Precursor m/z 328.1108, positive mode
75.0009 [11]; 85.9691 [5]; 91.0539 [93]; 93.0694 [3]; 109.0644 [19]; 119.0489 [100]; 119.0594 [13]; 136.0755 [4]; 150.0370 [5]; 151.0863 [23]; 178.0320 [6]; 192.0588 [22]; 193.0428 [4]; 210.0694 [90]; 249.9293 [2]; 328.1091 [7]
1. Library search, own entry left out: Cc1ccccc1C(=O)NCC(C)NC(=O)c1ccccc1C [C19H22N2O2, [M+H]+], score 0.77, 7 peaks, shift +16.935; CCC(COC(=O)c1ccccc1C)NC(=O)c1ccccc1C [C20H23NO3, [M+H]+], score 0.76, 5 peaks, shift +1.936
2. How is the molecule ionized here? [M+H]+
3. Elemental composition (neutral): C17H17N3O2S
4. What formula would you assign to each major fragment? 210.0694 C9H12N3OS+; 192.0588 C9H10N3S+; 178.0320 C9H8NOS+; 151.0863 C8H11N2O+; 150.0370 C8H8NS+; 119.0489 C8H7O+; 91.0539 C7H7+; 75.0009 CH3N2S+
5. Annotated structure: Cc1cccc(C(=O)NC(=S)NNC(=O)Cc2ccccc2)c1
6. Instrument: Orbitrap ID-X
7. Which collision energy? merged NCE 15/20/60
